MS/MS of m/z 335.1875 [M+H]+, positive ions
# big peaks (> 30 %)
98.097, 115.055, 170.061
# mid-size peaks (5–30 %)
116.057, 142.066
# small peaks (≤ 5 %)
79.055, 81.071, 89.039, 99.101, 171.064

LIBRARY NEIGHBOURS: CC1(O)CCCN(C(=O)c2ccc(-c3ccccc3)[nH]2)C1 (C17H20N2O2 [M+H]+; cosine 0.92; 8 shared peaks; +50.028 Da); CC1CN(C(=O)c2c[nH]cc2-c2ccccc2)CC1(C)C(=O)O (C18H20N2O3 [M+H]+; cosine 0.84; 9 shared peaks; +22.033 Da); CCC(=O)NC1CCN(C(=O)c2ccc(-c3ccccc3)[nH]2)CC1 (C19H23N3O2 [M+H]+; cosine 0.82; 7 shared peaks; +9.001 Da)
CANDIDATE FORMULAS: C12H24ClFN8 (+1.7 ppm), C20H22N4O (+2.6 ppm), C16H27FO6 (+3.2 ppm), C14H27ClN4O3 (+9.1 ppm); 31 CHNOPSFCl formulas within 10 ppm
FORMULA: C20H22N4O
FRAGMENTS: 170.061 C11H8NO+, 142.066 C10H8N+, 98.097 C6H12N+
RDBE: 12
SMILES: c1cnn(CC2CCN(C(=O)c3ccc(-c4ccccc4)[nH]3)CC2)c1
INSTRUMENT: Bruker timsTOF Pro 2
COLLISION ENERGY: 60 eV
CCS: 183.2
